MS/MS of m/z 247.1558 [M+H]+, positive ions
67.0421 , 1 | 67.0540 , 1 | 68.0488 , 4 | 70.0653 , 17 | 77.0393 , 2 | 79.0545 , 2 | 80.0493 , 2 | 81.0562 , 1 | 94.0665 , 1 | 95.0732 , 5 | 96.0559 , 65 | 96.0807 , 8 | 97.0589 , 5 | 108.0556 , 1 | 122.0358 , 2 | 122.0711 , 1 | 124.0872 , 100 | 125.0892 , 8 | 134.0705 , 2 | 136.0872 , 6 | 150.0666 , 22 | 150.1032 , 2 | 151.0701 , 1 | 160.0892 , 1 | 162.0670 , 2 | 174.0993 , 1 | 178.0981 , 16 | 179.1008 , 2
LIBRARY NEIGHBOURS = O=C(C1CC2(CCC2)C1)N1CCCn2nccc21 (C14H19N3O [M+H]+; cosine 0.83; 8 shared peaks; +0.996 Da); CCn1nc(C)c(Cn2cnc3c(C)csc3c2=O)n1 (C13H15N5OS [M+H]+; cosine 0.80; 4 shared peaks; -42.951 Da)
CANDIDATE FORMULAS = C13H18N4O (+1.9 ppm), C12H23ClN2O (-5.6 ppm), C8H18F4N4 (+7.2 ppm), C12H22O5 (+7.3 ppm); 7 CHNOPSFCl formulas within 10 ppm
FORMULA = C13H18N4O
SMILES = N1(C(=O)C2CC23CCNC3)CCCn2nccc21
INSTRUMENT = Bruker timsTOF Pro 2
COLLISION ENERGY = 40 eV
CCS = 158.9
